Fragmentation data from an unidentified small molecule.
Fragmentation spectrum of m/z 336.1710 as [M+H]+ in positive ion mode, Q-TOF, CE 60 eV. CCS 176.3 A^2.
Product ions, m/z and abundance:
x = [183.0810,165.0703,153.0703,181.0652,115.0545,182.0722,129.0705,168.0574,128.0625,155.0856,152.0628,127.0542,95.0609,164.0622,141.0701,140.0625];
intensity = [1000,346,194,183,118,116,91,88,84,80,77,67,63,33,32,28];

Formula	C20H21N3O2
Rdbe	12
Smiles	Cn1cc(CCC(=O)NCc2ccc(-c3ccc(O)cc3)cc2)cn1
